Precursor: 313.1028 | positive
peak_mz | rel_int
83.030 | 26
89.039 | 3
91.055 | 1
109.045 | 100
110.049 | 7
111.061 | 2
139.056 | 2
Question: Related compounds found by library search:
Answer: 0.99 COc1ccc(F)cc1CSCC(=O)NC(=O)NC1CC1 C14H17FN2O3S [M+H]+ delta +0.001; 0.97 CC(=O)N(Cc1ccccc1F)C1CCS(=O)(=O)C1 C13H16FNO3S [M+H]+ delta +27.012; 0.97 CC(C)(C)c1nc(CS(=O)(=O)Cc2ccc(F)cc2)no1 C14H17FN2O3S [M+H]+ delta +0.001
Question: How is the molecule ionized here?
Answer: [M+H]+
Question: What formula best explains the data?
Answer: C14H17FN2O3S
Question: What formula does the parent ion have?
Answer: C14H18FN2O3S+
Question: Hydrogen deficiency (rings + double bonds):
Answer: 7
Question: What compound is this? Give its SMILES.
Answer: C=CCNC(=O)NC(=O)CSCc1cc(F)ccc1OC
Question: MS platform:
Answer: Bruker timsTOF Pro 2
Question: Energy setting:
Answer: 60 eV
Question: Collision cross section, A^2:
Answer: 160.2
